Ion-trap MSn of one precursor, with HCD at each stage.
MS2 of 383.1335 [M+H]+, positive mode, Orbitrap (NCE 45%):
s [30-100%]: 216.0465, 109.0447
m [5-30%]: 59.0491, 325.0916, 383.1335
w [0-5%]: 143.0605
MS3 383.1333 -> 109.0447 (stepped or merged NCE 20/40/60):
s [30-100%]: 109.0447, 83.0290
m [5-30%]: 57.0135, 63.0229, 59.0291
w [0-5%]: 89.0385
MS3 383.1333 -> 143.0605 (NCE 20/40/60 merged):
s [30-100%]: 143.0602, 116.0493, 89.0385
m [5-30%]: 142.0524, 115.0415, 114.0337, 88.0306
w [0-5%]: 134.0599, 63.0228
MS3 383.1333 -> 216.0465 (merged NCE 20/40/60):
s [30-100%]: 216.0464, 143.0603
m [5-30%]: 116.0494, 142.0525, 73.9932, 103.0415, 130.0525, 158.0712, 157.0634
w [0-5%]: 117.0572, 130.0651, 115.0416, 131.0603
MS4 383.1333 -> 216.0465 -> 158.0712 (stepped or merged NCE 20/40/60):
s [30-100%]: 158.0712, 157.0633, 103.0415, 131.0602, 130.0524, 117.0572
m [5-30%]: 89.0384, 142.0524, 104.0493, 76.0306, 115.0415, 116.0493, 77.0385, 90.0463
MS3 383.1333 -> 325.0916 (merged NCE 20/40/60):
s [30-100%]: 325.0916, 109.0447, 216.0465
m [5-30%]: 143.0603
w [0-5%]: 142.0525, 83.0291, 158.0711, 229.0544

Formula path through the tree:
C20H20FN4OS+ -(C13H14N4OS)-> C7H6F+
C20H20FN4OS+ -(C10H12FO)-> C10H8N4S+
C20H20FN4OS+ -(C3H6O)-> C17H14FN4S+
What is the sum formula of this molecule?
C20H19FN4OS
Resolved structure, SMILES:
COCCn1c(SCc2ccccc2F)nnc1-c1c[nH]c2ccccc12
